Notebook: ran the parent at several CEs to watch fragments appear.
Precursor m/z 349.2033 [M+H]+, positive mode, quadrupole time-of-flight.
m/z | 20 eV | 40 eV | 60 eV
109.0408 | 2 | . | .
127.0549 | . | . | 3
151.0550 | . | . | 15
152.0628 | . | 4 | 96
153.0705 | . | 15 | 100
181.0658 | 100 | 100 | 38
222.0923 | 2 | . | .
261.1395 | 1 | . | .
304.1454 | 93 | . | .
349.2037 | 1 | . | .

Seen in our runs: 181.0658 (C13H9O+) tops the low-energy scan, 153.0705 (C12H9+) tops the high-energy scan.
1. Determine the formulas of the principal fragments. 304.1454 C19H18N3O+; 181.0658 C13H9O+; 153.0705 C12H9+; 152.0628 C12H8+; 151.0550 C12H7+
2. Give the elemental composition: C21H24N4O
3. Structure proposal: n1cc(C(CNC(=O)c2ccc(-c3ccccc3)cc2)N(C)C)cn1C
